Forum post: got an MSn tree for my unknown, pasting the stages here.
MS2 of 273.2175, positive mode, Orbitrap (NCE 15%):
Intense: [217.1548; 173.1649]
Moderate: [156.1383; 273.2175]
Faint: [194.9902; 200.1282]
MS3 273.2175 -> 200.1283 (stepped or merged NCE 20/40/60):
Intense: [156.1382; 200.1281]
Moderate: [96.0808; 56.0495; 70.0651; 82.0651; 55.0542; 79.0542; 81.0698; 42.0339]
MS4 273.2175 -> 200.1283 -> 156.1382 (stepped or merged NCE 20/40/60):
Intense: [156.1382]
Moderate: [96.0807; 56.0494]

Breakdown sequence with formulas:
C14H29N2O3+ -(C4H11N)-> C10H18NO3+ -(CO2)-> C9H18NO+
Adduct: [M+H]+
Formula: C14H28N2O3
Smiles: C1CCOCC1CC(CN)N(C)C(=O)OC(C)(C)C
